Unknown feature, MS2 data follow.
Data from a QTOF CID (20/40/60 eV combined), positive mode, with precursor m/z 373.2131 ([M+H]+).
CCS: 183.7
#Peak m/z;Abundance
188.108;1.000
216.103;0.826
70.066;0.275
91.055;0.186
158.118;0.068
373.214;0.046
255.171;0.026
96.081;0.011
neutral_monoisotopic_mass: 372.2049
Fragment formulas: 216.103 C13H14NO2+; 188.108 C12H14NO+; 158.118 C8H16NO2+; 91.055 C7H7+; 70.066 C4H8N+
What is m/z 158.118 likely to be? C8H16NO2+
Which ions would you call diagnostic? 91.055 = benzyl/tropylium; 70.066 = pyrrolinium (proline/pyrrolidine immonium)
What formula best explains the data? C21H28N2O4
Degrees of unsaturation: 9
Present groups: carboxylic acid; amide; benzene ring; piperidine; pyrrolidine
Proposed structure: C1(CCC(=O)O)CCCN(C(=O)C2CCCN2C(=O)Cc2ccccc2)C1
Identify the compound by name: 3-{1-[1-(2-phenylacetyl)pyrrolidine-2-carbonyl]piperidin-3-yl}propanoic acid
